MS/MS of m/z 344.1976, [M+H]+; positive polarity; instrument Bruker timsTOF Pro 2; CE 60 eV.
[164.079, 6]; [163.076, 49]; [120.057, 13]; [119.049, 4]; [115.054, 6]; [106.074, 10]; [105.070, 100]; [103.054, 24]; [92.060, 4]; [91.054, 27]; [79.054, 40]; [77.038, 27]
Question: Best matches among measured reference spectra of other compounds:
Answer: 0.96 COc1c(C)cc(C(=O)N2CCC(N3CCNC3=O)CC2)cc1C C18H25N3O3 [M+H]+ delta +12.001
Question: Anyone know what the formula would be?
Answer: C19H25N3O3
Question: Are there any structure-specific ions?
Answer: 77.038 = phenyl
Question: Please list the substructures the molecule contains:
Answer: amide; methoxy; benzene ring
Question: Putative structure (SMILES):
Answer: c1c(C(=O)NC2CCC(Cc3nnc(C)o3)C2)cc(C)c(OC)c1C
